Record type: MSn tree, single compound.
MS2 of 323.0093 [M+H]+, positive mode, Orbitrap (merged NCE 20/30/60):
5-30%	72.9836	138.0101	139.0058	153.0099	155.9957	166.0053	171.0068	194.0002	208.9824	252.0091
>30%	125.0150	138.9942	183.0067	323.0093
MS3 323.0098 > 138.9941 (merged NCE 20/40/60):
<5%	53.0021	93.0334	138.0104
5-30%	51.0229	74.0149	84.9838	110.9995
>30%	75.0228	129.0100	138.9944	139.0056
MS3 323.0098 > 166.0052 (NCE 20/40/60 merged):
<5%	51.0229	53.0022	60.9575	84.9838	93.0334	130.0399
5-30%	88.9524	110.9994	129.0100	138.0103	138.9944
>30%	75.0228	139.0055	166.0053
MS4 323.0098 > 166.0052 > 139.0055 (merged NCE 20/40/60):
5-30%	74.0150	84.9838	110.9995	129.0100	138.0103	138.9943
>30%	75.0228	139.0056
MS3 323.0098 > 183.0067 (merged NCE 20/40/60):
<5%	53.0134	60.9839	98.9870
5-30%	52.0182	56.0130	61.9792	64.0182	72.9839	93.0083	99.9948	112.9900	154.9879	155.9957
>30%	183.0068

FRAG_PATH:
C13H9Cl2N4O2+ -(C6H5ClN4O)-> C7H4ClO+
C13H9Cl2N4O2+ -(C7H5ClO)-> C6H4ClN4O+
Question: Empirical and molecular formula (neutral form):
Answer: C13H8Cl2N4O2
Question: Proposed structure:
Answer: O=c1n(CC(=O)c2ccc(Cl)cc2)nc2ccc(Cl)nn12
Question: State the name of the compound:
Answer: 6-chloro-2-[2-(4-chlorophenyl)-2-oxoethyl][1,2,4]triazolo[4,3-b]pyridazin-3(2H)-one
